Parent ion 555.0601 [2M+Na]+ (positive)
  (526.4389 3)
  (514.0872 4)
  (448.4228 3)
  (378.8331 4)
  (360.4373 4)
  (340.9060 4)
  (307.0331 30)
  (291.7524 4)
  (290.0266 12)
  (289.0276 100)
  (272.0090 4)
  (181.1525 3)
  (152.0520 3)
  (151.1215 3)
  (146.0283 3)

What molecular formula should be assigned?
C11H10N2O4S
Notes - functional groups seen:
carboxylic acid; aniline nitrogen; sulfonamide; benzene ring
What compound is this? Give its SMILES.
O=C(O)c1cc(S(=O)(=O)Nc2ccccc2)c[nH]1
Instrument:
Bruker timsTOF Pro 2
Which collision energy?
20/40/60 eV combined
Collision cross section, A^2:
231.8
